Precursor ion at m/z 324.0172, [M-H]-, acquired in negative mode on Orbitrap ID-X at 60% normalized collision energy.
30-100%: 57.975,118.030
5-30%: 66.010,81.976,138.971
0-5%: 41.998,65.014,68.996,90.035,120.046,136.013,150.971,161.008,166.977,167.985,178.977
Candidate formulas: C12H6F3N5OS (-0.1 ppm), C6H14ClF2N5O2S2 (-0.2 ppm), C14H12FNO3S2 (+0.7 ppm), C15H5F2N5S (+3.4 ppm); 44 CHNOPSFCl formulas within 5 ppm. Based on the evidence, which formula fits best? C12H6F3N5OS. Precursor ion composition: C12H5F3N5OS-. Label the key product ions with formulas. 118.030 C7H4NO-, 68.996 CF3-. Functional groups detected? benzene ring; trifluoromethyl. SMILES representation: FC(F)(F)c1nnc2sc(Cc3noc4ccccc34)nn12. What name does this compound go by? 3-{[3-(trifluoromethyl)[1,2,4]triazolo[3,4-b][1,3,4]thiadiazol-6-yl]methyl}-1,2-benzisoxazole.
